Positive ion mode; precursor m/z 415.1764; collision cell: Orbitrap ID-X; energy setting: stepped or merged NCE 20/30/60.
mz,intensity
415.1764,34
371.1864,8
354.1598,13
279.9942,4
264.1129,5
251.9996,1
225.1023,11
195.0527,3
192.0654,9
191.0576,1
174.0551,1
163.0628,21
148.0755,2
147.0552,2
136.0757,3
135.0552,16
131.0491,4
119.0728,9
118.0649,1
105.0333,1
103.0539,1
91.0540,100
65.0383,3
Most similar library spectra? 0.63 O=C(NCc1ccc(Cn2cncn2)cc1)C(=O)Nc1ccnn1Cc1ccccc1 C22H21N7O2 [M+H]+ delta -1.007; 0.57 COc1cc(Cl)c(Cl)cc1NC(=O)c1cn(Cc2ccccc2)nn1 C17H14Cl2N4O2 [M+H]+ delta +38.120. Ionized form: [M+H]+. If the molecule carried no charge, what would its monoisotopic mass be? 414.1692. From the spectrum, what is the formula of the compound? C24H22N4O3. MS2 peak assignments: 371.1864 C23H23N4O+, 264.1129 C16H14N3O+, 192.0654 C10H10NO3+, 163.0628 C9H9NO2+, 131.0491 C9H7O+, 119.0728 C8H9N+, 91.0540 C7H7+. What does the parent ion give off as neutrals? CO2 (carbon dioxide) to 371.1864. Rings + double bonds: 16. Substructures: amide, carbamate, benzene ring, pyridine. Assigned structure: C(C)(NC(=O)OCc1ccccc1)c1ccc(C(=O)Nc2ccnc3[nH]ccc23)cc1.
